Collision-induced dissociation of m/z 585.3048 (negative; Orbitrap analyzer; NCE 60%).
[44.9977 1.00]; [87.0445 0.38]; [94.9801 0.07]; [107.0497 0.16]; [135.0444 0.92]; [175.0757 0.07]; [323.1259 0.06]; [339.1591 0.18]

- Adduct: [M+HCOO]-
- What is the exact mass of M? 540.3087
- Possible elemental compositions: C28H48F4OS2 (-3.1 ppm), C22H42F2N6O7 (-3.2 ppm), C32H44O7 (-3.9 ppm); 101 CHNOPSFCl formulas within 5 ppm
- Neutral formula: C32H44O7
- For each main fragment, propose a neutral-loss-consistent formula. 135.0444 C8H7O2-, 87.0445 C4H7O2-, 44.9977 CHO2-
- Which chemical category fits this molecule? Pregnane steroids
- Canonical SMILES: CC(C)C(=O)OCC(=O)C12OC(C3CCCCC3)OC1CC1C3CCC4=CC(=O)C=CC4(C)C3C(O)CC12C
- Title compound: Ciclesonide
